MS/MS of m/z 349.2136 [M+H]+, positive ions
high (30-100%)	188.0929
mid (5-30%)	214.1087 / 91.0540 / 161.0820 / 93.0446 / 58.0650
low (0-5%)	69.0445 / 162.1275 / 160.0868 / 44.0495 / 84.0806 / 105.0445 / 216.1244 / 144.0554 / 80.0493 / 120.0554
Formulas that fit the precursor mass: C20H24N6 (+0.2 ppm), C16H29FN2O5 (+0.8 ppm), C19H28F4O (-3.7 ppm); 14 CHNOPSFCl formulas within 5 ppm
Formula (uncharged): C20H24N6
Which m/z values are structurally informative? 91.0540 = benzyl/tropylium
Best-matching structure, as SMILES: c1ccc(CCCN2CCN(c3cc(-n4cccn4)ncn3)CC2)cc1
Which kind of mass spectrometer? Orbitrap ID-X
Energy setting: NCE 60
